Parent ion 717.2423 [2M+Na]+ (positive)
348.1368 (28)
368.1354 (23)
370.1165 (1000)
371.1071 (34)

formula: C20H17N3O3
precursor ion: C40H34N6NaO6+
fragments: 370.1165 C20H17N3NaO3+
instrument: Bruker timsTOF Pro 2
collision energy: 20 eV
ccs: 236.2
